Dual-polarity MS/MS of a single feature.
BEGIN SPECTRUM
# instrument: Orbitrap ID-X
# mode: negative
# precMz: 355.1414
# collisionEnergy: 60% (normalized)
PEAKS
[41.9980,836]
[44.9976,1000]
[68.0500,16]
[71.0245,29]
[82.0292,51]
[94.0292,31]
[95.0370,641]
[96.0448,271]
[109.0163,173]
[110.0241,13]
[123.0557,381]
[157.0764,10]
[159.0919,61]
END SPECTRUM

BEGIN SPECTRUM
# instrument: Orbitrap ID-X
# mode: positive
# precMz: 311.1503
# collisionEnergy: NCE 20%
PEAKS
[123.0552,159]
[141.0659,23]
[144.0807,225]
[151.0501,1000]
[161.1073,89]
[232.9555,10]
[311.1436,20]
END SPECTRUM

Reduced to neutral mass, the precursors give 310.1432 from 355.1414 as [M+HCOO]-, 310.1430 from 311.1503 as [M+H]+.
Question: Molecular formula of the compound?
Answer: C17H18N4O2
Question: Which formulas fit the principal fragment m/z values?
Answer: from the [M+H]+ precursor, 161.1073 C10H13N2+, 151.0501 C7H7N2O2+, 144.0807 C10H10N+, 123.0552 C6H7N2O+
Question: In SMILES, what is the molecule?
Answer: Cc1ccc(=O)n(CC(=O)NCCc2c[nH]c3ccccc23)n1
